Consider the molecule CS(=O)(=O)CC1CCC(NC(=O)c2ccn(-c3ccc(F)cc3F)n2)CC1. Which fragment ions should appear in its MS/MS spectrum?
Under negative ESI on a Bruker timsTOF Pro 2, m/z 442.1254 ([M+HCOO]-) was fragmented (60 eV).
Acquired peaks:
78.985 / 16
114.057 / 10
128.033 / 16
139.031 / 16
159.037 / 100
180.047 / 4
Ion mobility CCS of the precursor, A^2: 202.9
